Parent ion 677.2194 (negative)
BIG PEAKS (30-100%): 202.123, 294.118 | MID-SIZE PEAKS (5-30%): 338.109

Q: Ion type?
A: [2M-H]-
Q: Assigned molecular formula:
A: C16H21NO5S
Q: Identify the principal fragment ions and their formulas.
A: 294.118 C15H20NO3S-; 202.123 C13H16NO-
Q: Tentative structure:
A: Cc1cc(C)cc(CCC(=O)N2CCS(=O)(=O)CC2C(=O)O)c1
Q: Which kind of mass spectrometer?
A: Bruker timsTOF Pro 2
Q: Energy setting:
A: 40 eV
Q: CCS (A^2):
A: 247.9
